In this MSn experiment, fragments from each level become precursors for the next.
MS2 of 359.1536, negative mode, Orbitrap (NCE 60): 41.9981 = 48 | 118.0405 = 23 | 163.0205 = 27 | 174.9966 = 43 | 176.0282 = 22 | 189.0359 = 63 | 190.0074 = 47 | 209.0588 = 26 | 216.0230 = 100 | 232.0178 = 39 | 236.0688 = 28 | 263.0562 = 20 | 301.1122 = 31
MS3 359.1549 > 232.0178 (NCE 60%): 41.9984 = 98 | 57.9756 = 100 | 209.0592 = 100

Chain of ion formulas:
C18H23N4O2S- -(C8H17N)-> C10H6N3O2S-
adduct	[M-H]-
formula	C18H24N4O2S
smiles	NC1CCCC(C(=O)Nc2ccc3nc(N4CCOCC4)sc3c2)C1
